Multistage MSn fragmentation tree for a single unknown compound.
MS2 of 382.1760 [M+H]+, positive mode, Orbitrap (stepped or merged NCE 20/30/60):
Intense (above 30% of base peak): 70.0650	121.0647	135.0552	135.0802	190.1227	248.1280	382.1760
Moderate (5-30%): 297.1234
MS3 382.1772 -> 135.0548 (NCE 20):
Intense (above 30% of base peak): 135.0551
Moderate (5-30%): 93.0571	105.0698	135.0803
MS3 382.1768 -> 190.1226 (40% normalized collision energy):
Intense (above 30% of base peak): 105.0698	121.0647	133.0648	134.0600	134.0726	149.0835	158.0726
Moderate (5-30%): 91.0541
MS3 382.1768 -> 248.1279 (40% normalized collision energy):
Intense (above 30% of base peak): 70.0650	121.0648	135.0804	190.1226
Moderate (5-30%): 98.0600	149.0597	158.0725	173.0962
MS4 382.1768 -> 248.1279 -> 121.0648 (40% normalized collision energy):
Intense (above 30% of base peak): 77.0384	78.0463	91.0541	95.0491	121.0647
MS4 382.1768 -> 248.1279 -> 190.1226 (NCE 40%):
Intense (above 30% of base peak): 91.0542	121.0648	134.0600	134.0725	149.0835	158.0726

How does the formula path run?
C21H24N3O4+ -(C14H17NO3)-> C7H7N2O+
C21H24N3O4+ -(C9H8N2O3)-> C12H16NO+
C21H24N3O4+ -(C7H6N2O)-> C14H18NO3+ -(C6H9NO2)-> C8H9O+
C21H24N3O4+ -(C7H6N2O)-> C14H18NO3+ -(C2H2O2)-> C12H16NO+
Q: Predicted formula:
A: C21H23N3O4
Q: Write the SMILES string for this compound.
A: COc1ccc(C2C(C(=O)NCc3ccncc3)OCC(=O)N2C2CC2)cc1
